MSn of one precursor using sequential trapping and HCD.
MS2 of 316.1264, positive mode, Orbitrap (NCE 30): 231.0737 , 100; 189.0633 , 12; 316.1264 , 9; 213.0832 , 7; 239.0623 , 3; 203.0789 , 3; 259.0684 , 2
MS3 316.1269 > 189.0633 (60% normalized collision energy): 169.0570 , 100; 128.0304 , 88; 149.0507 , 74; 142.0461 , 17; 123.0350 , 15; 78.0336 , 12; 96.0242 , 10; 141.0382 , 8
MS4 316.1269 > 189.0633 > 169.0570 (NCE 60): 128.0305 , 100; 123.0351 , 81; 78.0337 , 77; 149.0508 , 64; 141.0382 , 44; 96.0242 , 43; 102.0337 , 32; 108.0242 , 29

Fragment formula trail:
C14H17F3N3O2+ -(C6H9NO2)-> C8H8F3N2+ -(FH)-> C8H7F2N2+
Precursor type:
[M+H]+
Which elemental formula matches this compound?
C14H16F3N3O2
Structure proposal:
c1(C(F)(F)F)cccnc1N1CCOC(C(=O)NC2CC2)C1
